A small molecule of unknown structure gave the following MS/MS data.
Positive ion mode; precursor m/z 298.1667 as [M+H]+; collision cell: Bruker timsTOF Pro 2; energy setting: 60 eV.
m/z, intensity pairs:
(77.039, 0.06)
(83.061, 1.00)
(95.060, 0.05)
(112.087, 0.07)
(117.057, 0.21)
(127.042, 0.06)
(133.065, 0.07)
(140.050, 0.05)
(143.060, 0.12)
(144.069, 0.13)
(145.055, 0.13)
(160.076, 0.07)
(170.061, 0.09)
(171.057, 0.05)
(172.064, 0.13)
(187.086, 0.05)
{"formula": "C16H19N5O", "smiles": "c1ncn(C)c1CNCc1c[nH]nc1-c1ccc(OC)cc1"}
